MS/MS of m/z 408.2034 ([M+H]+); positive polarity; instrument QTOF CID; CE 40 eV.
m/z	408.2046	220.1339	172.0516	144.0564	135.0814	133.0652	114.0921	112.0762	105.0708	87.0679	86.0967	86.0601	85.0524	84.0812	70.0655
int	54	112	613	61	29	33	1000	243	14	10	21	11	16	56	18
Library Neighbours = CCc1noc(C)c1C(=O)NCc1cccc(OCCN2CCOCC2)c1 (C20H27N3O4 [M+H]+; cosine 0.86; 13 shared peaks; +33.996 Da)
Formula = C22H25N5O3
Fragments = 220.1339 C13H18NO2+, 172.0516 C9H6N3O+, 144.0564 C8H6N3+, 133.0652 C9H9O+, 114.0921 C6H12NO+, 112.0762 C6H10NO+, 84.0812 C5H10N+
Smiles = O=C(NCc1cccc(OCCN2CCOCC2)c1)c1ccc(-c2ncn[nH]2)cc1
